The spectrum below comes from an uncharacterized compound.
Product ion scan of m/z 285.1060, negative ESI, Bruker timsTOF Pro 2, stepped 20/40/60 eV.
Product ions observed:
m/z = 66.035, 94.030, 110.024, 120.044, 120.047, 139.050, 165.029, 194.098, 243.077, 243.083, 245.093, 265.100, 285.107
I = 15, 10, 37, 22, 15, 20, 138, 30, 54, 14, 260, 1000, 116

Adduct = [M-H]-
Formula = C13H16F2N2O3
Smiles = NC(=O)c1ccc(CNC(=O)C2CCCC(F)(F)C2)o1
